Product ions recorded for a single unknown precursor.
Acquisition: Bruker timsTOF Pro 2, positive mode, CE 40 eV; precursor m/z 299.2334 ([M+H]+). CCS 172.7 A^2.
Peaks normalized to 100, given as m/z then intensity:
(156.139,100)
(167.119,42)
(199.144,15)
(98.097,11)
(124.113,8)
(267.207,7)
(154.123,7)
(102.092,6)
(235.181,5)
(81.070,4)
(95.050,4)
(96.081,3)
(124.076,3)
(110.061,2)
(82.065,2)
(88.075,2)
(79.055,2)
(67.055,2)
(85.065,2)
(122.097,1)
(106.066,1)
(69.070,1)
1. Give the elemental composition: C16H30N2O3
2. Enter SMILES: COCCN1CCC(CNC(=O)CC2(OC)CCC2)CC1
3. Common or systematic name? 2-(1-methoxycyclobutyl)-N-{[1-(2-methoxyethyl)piperidin-4-yl]methyl}acetamide
